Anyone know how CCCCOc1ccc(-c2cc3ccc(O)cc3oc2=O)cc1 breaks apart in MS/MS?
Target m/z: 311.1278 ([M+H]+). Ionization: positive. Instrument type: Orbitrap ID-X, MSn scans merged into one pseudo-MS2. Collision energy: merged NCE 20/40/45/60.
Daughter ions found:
above 30% of base peak	199.0754,255.0652 [C15H11O4+],311.1279 [C19H19O4+]
5-30%	55.0178 [C3H3O+],128.0619,152.0619,153.0697,165.0698,181.0647,227.0702 [C14H11O3+]
below 5%	68.9970,91.0541 [C7H7+],115.0541 [C9H7+],169.0647,171.0804,197.0597
